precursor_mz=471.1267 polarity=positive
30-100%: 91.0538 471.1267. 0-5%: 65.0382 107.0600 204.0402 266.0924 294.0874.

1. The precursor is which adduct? [M+H]+
2. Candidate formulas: C19H16F2N10OS (-0.7 ppm), C23H17F3N4O4 (-1.6 ppm), C19H19N8O5P (-4.6 ppm); 197 CHNOPSFCl formulas within 5 ppm
3. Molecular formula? C23H17F3N4O4
4. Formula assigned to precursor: C23H18F3N4O4+
5. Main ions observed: 294.0874 C16H12N3O3+; 91.0538 C7H7+; 65.0382 C5H5+
6. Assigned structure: O=C(Cn1c(=O)n(Cc2ccccc2)c(=O)c2ncccc21)Nc1ccc(OC(F)(F)F)cc1
7. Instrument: Orbitrap ID-X
8. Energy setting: stepped or merged NCE 20/45/60
